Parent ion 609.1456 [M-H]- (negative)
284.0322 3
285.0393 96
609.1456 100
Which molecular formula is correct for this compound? C27H30O16
Determine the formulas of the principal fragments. 285.0393 C15H9O6-; 284.0322 C15H8O6-
NP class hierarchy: Shikimates and Phenylpropanoids > Flavonoids > Flavonols
Which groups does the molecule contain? phenol, alcohol, glycoside, benzene ring
Identity: Kaempferol 3-O-gentiobioside
Suggested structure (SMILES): O=c1c(OC2OC(COC3OC(CO)C(O)C(O)C3O)C(O)C(O)C2O)c(-c2ccc(O)cc2)oc2cc(O)cc(O)c12
Natural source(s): Senna alata, Tribulus terrestris, Meconopsis horridula, Meconopsis grandis and 4 more
MS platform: Orbitrap ID-X
Energy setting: NCE 20
